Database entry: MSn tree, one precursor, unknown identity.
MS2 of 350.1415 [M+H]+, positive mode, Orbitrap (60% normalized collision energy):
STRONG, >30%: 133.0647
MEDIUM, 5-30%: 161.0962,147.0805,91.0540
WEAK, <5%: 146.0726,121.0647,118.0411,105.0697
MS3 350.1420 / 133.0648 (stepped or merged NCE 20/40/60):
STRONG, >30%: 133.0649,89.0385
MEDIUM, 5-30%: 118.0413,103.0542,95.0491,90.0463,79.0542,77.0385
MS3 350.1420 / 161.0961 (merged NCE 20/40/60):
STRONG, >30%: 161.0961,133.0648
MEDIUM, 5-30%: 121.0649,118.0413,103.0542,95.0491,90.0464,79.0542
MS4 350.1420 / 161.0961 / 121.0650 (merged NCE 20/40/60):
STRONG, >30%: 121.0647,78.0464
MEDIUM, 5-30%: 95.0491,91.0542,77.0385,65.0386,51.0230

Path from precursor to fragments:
C18H24NO4S+, minus C9H15NO3S gives C9H9O+
C18H24NO4S+, minus C7H11NO3S gives C11H13O+, minus C3H4 gives C8H9O+
Formula:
C18H23NO4S
Annotation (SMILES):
COc1ccc(C2(C(=O)N3CC4CCS(=O)(=O)C4C3)CCC2)cc1
